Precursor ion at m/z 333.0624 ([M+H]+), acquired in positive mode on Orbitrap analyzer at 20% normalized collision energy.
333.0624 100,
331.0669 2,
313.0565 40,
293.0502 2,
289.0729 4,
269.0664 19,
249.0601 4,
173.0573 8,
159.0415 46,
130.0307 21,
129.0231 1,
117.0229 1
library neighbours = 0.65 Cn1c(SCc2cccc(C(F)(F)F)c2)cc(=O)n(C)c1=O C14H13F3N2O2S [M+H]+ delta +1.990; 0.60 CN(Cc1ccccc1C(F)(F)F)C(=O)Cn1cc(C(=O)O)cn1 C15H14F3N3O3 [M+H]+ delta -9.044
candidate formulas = C10H14ClN6O3P (-0.7 ppm), C12H11F3N4O2S (-1.1 ppm), C16H16Cl2F2O (+1.5 ppm); 47 CHNOPSFCl formulas within 5 ppm
formula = C12H11F3N4O2S
precursor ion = C12H12F3N4O2S+
neutral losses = FH (hydrogen fluoride) to 313.0565; CO2 (carbon dioxide) to 289.0729
smiles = COC(=O)Nc1nc(SCc2cccc(C(F)(F)F)c2)n[nH]1
